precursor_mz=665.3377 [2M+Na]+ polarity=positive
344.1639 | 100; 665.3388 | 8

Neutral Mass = 321.1740
Formula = C18H24FNO3
Instrument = Bruker timsTOF Pro 2
Collision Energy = 20 eV
Ccs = 267.3
